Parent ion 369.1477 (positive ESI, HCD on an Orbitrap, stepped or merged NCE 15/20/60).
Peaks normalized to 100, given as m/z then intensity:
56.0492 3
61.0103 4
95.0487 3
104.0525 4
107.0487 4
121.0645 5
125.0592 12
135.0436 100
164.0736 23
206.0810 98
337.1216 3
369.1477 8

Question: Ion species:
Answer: [M+H]+
Question: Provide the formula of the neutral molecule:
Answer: C17H24N2O5S
Question: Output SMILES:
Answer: COC(=O)C(CCSC)NC(=O)CCNC(=O)c1cccc(OC)c1
